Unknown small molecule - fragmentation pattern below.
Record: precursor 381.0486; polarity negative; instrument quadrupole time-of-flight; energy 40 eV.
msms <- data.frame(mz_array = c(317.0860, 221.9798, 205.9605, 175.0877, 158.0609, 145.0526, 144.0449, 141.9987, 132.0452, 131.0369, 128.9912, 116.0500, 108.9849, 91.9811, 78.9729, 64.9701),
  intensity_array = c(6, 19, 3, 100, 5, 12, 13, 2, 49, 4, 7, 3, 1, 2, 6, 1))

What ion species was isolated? [M-H]-. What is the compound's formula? C17H16ClFN2O3S. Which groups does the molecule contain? lactam, sulfonamide, benzene ring, aryl fluoride, aryl chloride. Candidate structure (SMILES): O=C1Cc2ccccc2N1CCNS(=O)(=O)Cc1ccc(Cl)c(F)c1.
